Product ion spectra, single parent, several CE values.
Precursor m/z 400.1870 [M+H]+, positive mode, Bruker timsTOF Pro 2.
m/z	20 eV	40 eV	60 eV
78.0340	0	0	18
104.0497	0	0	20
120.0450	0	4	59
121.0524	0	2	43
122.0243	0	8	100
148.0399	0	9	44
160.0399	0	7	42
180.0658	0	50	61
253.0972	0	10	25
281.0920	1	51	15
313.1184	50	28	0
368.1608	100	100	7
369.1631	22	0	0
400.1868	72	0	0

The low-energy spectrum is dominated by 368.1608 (C20H22N3O4+), the high-energy spectrum by 122.0243 (C6H4NO2+).
- Give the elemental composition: C21H25N3O5
- Deduced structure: COCCn1cc(C(=O)Nc2cccc(C(=O)N3CCOCC3)c2C)ccc1=O
